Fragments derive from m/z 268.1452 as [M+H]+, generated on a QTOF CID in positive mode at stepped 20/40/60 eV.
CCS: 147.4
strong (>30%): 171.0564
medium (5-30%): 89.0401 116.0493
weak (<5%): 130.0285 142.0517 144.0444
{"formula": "C16H17N3O", "smiles": "O=C(c1ccccc1-n1cccn1)N1C2CCC1CC2", "name": "7-[2-(1H-pyrazol-1-yl)benzoyl]-7-azabicyclo[2.2.1]heptane"}
